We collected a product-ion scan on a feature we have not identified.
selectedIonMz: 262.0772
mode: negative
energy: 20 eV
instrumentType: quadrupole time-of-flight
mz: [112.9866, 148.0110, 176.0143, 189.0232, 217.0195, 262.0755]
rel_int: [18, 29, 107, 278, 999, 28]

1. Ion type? [M-H]-
2. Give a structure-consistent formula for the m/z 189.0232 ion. C8H5N4S-
3. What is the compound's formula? C11H13N5OS
4. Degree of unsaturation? 8
5. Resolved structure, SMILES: c1(SCC(=O)N(C)C)n[nH]c(-c2ccccn2)n1
6. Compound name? N,N-dimethyl-2-{[5-(pyridin-2-yl)-1H-1,2,4-triazol-3-yl]sulfanyl}acetamide
